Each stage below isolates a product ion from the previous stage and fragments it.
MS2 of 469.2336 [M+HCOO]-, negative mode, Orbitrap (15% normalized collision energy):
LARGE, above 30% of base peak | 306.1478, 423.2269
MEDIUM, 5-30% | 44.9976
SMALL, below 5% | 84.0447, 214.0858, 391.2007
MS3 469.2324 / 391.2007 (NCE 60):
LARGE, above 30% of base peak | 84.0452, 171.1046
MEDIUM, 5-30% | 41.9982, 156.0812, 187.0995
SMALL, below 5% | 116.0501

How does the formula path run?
C26H33N2O6-, minus C2H6O3 gives C24H27N2O3-
Formula: C25H32N2O4. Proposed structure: COC(=O)CCCNC(=O)C(Cc1ccccc1)NC(=O)c1ccc(C(C)(C)C)cc1.
